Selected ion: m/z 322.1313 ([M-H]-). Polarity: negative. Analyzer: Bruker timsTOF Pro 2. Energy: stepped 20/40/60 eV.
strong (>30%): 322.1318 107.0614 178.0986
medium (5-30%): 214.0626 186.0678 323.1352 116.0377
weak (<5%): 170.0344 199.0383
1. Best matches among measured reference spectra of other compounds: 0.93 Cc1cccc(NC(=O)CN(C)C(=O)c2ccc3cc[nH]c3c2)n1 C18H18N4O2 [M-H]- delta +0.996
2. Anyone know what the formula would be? C17H17N5O2
3. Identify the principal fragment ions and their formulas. 214.0626 C11H8N3O2-; 199.0383 C10H5N3O2-; 186.0678 C10H8N3O-; 178.0986 C9H12N3O-; 170.0344 C9H4N3O-; 116.0377 C7H4N2-; 107.0614 C6H7N2-
4. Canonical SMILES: Cc1ccc(NC(=O)CN(C)C(=O)c2ccc3[nH]cnc3c2)nc1
5. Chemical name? 2-[1-(1H-1,3-benzodiazol-5-yl)-N-methylformamido]-N-(5-methylpyridin-2-yl)acetamide
